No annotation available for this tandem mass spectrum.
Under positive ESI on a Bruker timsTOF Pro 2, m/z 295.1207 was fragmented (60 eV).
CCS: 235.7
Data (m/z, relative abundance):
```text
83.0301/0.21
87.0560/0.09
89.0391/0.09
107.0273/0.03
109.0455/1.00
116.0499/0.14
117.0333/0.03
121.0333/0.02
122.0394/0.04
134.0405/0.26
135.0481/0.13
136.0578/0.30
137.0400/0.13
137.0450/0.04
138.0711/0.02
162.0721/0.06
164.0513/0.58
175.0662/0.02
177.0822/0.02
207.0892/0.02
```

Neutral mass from [M+H]+: 295.1207 - 1.0073 = 294.1134 Da.
A 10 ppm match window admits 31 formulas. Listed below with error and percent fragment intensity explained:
C10H16F2N4O4 -1.8 ppm, 75%
C13H15FN4O3 +2.1 ppm, 100%
C11H17F3N4S +2.8 ppm, 77%
Note: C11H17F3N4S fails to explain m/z 87.0560, but C13H15FN4O3 accounts for it as C3H7N2O+.
Fragment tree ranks C13H15FN4O3 first (+2.1 ppm, RDBE 8).
Diagnostic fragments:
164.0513 C9H7FNO+, loss of C4H9N3O2
135.0481 C8H6FN+, loss of C5H10N3O3
134.0405 C8H5FN+, loss of C5H11N3O3
116.0499 C8H6N+, loss of C5H10FN3O3
109.0455 C7H6F+, loss of C6H10N4O3; fluorobenzyl
Which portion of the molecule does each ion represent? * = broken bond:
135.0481 *CNc1cc(*)cc(F)c1C
134.0405 *CNc1cc(*)cc(F)c1C
109.0455 *c1cc(*)c(C)c(F)c1
Result: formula C13H15FN4O3, SMILES Cc1c(F)cc(C(N)=O)cc1NCC(=O)N1CCNC1=O
